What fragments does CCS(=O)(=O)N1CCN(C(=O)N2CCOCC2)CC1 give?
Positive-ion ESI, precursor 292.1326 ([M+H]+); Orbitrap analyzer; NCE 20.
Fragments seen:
[
> 114.0546|100 = C5H8NO2+
> 179.0848|37 = C6H15N2O2S+
> 292.1334|30 = C11H22N3O4S+
> 70.0284|5 = C3H4NO+
]
